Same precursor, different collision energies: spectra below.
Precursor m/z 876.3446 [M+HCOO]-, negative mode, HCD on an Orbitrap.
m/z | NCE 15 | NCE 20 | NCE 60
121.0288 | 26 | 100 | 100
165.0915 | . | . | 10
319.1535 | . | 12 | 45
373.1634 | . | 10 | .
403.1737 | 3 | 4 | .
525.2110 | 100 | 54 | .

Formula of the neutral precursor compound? C45H53NO14
In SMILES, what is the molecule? CC=C(C)C(=O)NC(c1ccccc1)C(O)C(=O)OC1CC2(O)C(OC(=O)c3ccccc3)C3C4(OC(C)=O)COC4CC(O)C3(C)C(=O)C(OC(C)=O)C(=C1C)C2(C)C
Name: Cephalomannine
